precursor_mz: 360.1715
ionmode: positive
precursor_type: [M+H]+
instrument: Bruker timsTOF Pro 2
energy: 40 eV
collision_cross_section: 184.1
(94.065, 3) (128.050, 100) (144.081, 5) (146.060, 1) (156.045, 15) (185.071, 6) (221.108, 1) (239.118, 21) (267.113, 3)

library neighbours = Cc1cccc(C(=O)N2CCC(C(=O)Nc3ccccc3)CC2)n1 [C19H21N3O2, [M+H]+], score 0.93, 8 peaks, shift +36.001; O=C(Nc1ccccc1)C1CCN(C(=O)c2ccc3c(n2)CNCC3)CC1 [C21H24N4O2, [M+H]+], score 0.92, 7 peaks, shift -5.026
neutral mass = 359.1634
formula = C22H21N3O2
precursor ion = C22H22N3O2+
fragments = 239.118 C15H15N2O+, 185.071 C11H9N2O+, 156.045 C10H6NO+, 144.081 C10H10N+, 128.050 C9H6N+
smiles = c1cc(C(=O)N2CCC(C(=O)Nc3ccccc3)CC2)nc2ccccc12
